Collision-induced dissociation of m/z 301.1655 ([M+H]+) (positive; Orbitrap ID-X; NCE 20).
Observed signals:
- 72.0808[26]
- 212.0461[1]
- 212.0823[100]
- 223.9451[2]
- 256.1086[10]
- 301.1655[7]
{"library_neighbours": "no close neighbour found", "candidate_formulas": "C12H25FO7 (-0.7 ppm), C8H24N6O4S (+0.8 ppm), C16H20N4O2 (-1.3 ppm), C10H26Cl2N6 (-4.6 ppm); 14 CHNOPSFCl formulas within 5 ppm", "formula": "C16H20N4O2", "precursor_ion": "C16H21N4O2+", "smiles": "Cc1nn2c3ccccc3n(C)c2c1C(=O)OCCN(C)C"}
